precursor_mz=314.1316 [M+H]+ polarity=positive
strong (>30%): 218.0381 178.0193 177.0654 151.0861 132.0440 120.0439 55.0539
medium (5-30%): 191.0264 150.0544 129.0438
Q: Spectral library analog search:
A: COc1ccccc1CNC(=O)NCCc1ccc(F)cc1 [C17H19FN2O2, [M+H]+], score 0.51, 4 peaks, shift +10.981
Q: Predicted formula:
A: C17H19N3OS
Q: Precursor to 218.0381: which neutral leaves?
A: C7H12
Q: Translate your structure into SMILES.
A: N#CCSc1nc2ccccc2c(=O)n1CC1CCCCC1
Q: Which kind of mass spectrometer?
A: Orbitrap ID-X
Q: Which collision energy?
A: NCE 60%
